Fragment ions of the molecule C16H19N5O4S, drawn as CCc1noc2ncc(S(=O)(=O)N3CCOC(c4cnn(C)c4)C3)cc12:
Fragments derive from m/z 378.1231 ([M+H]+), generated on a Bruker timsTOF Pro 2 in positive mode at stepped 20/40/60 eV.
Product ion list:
strong (>30%): 378.124 167.106 136.088
medium (5-30%): 350.093 109.077 111.056 83.062 107.062
CCS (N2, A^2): 194.6
